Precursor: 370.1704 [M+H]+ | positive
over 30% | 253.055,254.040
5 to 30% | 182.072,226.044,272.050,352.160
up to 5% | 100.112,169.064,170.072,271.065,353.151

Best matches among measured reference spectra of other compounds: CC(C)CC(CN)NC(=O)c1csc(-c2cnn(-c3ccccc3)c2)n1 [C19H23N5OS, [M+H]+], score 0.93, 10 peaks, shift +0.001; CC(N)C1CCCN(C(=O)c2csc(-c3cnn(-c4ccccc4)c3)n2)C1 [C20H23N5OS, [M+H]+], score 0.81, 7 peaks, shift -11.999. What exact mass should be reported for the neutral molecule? 369.1623. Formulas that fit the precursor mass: C19H23N5OS (+2.1 ppm), C17H25FN3O3P (+3.7 ppm), C16H24ClF4N3 (+9.8 ppm); 64 CHNOPSFCl formulas within 10 ppm. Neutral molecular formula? C19H23N5OS. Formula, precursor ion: C19H24N5OS+. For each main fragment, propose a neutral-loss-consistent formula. 254.040 C13H8N3OS+; 253.055 C13H9N4S+; 226.044 C12H8N3S+. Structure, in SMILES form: c1(-n2cc(-c3nc(C(=O)NC(CN)CCCC)cs3)cn2)ccccc1. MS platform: Bruker timsTOF Pro 2. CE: 40 eV. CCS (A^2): 202.6.
